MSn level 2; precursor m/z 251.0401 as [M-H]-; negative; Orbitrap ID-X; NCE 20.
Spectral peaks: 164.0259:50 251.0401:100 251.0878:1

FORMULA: C10H9FN4OS
SMILES: CCc1nnc(NC(=O)c2ccc(F)nc2)s1
NAME: N-(5-Ethyl-1,3,4-thiadiazol-2-yl)-6-fluoropyridine-3-carboxamide
